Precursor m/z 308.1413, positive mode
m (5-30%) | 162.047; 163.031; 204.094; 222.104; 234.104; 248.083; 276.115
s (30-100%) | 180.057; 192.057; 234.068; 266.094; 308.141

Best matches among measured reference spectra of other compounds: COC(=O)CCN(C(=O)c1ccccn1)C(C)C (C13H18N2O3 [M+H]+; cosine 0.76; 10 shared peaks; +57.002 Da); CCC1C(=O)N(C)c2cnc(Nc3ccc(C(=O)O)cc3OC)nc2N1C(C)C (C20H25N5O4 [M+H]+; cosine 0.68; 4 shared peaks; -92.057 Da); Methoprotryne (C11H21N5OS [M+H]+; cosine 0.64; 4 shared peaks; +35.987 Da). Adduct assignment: [M+H]+. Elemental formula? C15H18FN3O3. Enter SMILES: COC(=O)CCN(C(=O)c1nc2ccccn2c1F)C(C)C. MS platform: Bruker timsTOF Pro 2. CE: 20 eV. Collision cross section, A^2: 166.9.
